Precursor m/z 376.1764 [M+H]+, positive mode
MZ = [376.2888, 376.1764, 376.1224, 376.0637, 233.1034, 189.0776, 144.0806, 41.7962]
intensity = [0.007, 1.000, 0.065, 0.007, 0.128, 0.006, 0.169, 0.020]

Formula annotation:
C21H21N5O2
Precursor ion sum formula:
C21H22N5O2+
What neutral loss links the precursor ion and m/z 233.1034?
C10H9N
What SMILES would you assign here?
O=c1c2cnc(N3CCOCC3)nc2ccn1CCc1c[nH]c2ccccc12
Which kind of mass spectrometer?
Orbitrap ID-X
Which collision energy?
NCE 20
